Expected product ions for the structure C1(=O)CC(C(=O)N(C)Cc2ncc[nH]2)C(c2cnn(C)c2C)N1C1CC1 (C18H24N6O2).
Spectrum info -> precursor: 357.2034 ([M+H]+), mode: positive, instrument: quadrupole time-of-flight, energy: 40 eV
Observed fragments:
Peak m/z & RA & annotation \\
81.045 & 0.262 & C4H5N2+ \\
94.065 & 0.194 & C6H8N+ \\
133.077 & 0.311 & C8H9N2+ \\
135.092 & 0.519 & C8H11N2+ \\
149.071 & 0.269 & C8H9N2O+ \\
150.056 & 1.000 & C8H8NO2+ \\
161.072 & 0.724 & C9H9N2O+ \\
164.119 & 0.428 & C9H14N3+ \\
175.123 & 0.260 & C11H15N2+ \\
190.098 & 0.280 & C10H12N3O+ \\
218.129 & 0.619 & C12H16N3O+ \\
246.125 & 0.322 & C13H16N3O2+ \\
Collision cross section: 187.9
